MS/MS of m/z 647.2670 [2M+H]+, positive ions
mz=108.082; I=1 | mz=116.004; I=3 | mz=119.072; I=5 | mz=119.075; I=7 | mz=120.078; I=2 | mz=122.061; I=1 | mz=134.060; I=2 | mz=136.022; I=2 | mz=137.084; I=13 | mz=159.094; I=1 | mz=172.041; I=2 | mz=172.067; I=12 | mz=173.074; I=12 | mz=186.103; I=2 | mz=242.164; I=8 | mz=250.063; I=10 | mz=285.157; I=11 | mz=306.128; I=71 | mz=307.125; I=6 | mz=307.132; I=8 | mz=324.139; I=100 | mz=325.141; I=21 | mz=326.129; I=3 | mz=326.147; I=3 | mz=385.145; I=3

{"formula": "C15H21N3O3S", "smiles": "CCC(C)n1cnc(S(=O)(=O)Nc2cc(CO)ccc2C)c1", "instrument": "Bruker timsTOF Pro 2", "collision_energy": "stepped 20/40/60 eV", "ccs": "240.2"}
